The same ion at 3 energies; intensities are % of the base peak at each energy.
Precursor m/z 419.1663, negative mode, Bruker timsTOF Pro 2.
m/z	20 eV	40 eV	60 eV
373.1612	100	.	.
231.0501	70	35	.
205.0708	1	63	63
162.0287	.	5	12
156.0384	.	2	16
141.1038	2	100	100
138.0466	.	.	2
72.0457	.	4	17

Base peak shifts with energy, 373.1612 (C15H20F3N6O2-) first, then 141.1038 (C7H13N2O-) at the top of the ramp.
Adduct	[M+HCOO]-
Formula	C15H21F3N6O2
Smiles	CNC(=O)C1CCCN(C(=O)NCCNc2nccc(C(F)(F)F)n2)C1
